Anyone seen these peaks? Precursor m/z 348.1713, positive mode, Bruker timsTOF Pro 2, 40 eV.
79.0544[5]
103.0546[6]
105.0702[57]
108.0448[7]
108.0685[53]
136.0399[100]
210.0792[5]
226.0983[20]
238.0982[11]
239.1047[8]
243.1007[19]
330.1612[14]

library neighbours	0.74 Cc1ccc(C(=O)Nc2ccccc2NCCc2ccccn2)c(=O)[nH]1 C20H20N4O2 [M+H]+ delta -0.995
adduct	[M+H]+
formula	C21H21N3O2
fragments	330.1612 C21H20N3O+; 243.1007 C13H13N3O2+; 238.0982 C14H12N3O+; 226.0983 C13H12N3O+; 136.0399 C7H6NO2+; 108.0685 C6H8N2+; 108.0448 C6H6NO+; 105.0702 C8H9+
neutral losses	H2O (water) to 330.1612
groups	amide, aniline nitrogen, benzene ring, pyridine
smiles	Cc1ccc(C(=O)Nc2ccc(NCCc3ccccc3)cc2)c(=O)[nH]1
